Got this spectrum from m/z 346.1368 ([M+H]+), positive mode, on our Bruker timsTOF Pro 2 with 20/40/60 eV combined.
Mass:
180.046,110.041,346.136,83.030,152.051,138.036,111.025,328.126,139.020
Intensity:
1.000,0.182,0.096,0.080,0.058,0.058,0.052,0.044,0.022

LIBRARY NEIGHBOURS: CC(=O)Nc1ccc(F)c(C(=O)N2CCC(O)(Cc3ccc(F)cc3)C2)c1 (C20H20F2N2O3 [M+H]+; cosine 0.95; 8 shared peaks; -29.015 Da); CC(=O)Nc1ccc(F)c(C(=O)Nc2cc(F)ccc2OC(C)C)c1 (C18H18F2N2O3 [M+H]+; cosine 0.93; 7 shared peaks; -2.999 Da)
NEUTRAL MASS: 345.1289
CANDIDATE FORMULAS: C9H19F3N7O2P (+1.5 ppm), C18H17F2N3O2 (+1.9 ppm), C17H22ClF2NO2 (-3.4 ppm); 67 CHNOPSFCl formulas within 10 ppm
FORMULA: C18H17F2N3O2
FRAGMENTS: 328.126 C18H16F2N3O+; 180.046 C9H7FNO2+
SMILES: CC(=O)Nc1ccc(F)c(C(=O)Nc2c(F)cccc2NC2CC2)c1
